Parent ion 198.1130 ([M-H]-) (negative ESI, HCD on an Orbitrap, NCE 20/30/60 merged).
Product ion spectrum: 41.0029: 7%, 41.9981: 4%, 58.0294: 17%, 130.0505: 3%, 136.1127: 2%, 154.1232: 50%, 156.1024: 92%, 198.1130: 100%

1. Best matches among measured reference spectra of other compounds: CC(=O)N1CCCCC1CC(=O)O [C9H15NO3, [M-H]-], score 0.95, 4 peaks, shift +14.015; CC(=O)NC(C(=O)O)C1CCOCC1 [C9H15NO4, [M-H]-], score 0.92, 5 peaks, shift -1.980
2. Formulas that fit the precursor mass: C10H17NO3 (-2.8 ppm)
3. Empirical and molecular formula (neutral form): C10H17NO3
4. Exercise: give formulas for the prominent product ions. 156.1024 C8H14NO2-; 154.1232 C9H16NO-; 58.0294 C2H4NO-
5. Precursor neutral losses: C2H2O (ketene) to 156.1024; CO2 (carbon dioxide) to 154.1232
6. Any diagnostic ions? 41.9981 = cyanate
7. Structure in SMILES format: CC(=O)NC1(C(=O)O)CCC(C)CC1
